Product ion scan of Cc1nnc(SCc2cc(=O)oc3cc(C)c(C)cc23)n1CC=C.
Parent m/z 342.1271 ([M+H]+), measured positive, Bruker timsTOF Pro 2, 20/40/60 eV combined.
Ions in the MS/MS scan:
mz,intensity
91.055,5
99.002,6
116.028,7
122.072,9
124.087,5
128.063,5
140.028,43
143.086,4
148.035,7
149.042,5
154.044,5
155.052,7
156.094,5
159.081,14
163.058,8
191.053,5
199.108,7
219.048,7
227.107,15
342.128,100
